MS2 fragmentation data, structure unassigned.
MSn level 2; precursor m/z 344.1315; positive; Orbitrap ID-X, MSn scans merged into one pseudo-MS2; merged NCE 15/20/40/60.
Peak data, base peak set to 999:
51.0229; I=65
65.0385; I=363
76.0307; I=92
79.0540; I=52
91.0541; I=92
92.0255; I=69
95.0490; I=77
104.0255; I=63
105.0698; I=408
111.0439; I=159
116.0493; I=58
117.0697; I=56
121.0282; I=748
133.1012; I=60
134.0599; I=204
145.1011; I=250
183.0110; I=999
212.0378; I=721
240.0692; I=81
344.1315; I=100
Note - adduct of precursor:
[M+H]+
Monoisotopic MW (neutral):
343.1242
Assign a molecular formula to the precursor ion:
C19H22NO3S+
Can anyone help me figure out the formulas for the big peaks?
212.0378 C9H10NO3S+, 183.0110 C8H7O3S+, 145.1011 C11H13+, 134.0599 C8H8NO+, 65.0385 C5H5+
What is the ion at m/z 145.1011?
C11H13+
Loss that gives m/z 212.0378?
C10H12
Are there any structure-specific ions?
91.0541 = benzyl/tropylium
Q: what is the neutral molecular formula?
C19H21NO3S
What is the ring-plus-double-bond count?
10
Moieties:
amide, sulfone, benzene ring
Annotated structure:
CC1(C)CN(C(=O)c2ccc(S(C)(=O)=O)cc2)C1c1ccccc1
